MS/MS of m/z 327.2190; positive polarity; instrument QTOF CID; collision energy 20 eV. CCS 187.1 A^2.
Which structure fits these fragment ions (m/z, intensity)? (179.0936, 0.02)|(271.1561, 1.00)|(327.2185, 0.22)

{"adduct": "[M+H]+", "formula": "C19H26N4O", "smiles": "Cc1ccccc1C1CCN(C(=O)c2ncn(C(C)(C)C)n2)CC1"}
